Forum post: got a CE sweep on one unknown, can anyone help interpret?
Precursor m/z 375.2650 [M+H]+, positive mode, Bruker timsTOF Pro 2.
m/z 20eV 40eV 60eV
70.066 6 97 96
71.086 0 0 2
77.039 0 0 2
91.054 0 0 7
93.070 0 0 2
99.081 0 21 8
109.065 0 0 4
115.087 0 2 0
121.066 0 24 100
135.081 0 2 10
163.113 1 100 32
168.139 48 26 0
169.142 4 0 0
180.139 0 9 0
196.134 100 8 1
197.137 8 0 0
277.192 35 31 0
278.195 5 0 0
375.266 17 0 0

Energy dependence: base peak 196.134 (C11H18NO2+) at low CE -> 121.066 (C8H9O+) at high CE.
1. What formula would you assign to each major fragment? 277.192 C16H25N2O2+, 196.134 C11H18NO2+, 168.139 C10H18NO+, 163.113 C11H15O+, 135.081 C9H11O+, 121.066 C8H9O+, 99.081 C6H11O+, 70.066 C4H8N+
2. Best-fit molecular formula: C22H34N2O3
3. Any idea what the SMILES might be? COc1ccc(C(C)(C)CNC(=O)C2CCCN2C(=O)CC(C)(C)C)cc1
4. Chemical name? 1-(3,3-dimethylbutanoyl)-N-[2-(4-methoxyphenyl)-2-methylpropyl]pyrrolidine-2-carboxamide
